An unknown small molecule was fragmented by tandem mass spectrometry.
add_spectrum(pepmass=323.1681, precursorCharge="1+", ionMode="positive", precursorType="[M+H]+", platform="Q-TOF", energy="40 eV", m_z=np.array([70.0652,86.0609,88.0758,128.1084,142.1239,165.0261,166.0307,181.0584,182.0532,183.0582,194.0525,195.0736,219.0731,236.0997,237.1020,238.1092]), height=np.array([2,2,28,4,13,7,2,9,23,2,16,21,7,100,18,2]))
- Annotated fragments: 236.0997 C12H12F2N3+; 194.0525 C9H6F2N3+; 182.0532 C8H6F2N3+; 142.1239 C8H16NO+; 88.0758 C4H10NO+
- m/z 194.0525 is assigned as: C9H6F2N3+
- Which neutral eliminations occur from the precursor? C4H9NO (morpholine) to 236.0997
- Formula: C16H20F2N4O
- Rings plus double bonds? 8
- Which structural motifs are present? tertiary amine, aniline nitrogen, benzene ring, morpholine, aryl fluoride
- Give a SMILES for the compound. CC(C)(CNc1cnc2cc(F)c(F)cc2n1)N1CCOCC1
